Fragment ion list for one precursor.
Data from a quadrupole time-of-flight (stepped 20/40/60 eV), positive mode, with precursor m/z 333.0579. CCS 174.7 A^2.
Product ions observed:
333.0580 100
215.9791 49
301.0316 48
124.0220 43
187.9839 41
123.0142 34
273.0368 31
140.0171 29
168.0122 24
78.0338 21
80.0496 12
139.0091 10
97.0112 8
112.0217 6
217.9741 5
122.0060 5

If [M+H]+ is correct, the neutral compound is 333.0579 - 1.0073 = 332.0506 Da.
10 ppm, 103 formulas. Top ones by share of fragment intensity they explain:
C11H14FN4O3PS -0.6 ppm, 70%
C10H10F2N6O3S +0.9 ppm, 99%
C12H16N2O5S2 +1.7 ppm, 99%
C14H13N4O2PS +2.8 ppm, 74%
Fragment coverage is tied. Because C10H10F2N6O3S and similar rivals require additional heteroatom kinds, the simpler C12H16N2O5S2 is chosen (+1.7 ppm; RDBE 6).
Observed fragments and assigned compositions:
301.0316 C11H13N2O4S2+, loss of methanol (CH4O)
273.0368 C10H13N2O3S2+, loss of C2H4O2
215.9791 C7H6NO3S2+, loss of C5H11NO2
187.9839 C6H6NO2S2+, loss of C6H11NO3
168.0122 C7H6NO2S+, loss of C5H11NO3S
140.0171 C6H6NOS+, loss of C6H11NO4S
124.0220 C6H6NS+, loss of C6H11NO5S
123.0142 C6H5NS+, loss of C6H12NO5S
78.0338 C5H4N+, loss of C7H13NO5S2
Taken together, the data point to COC(=O)CSc1ccc(S(=O)(=O)N2CCOCC2)cn1 (C12H16N2O5S2).
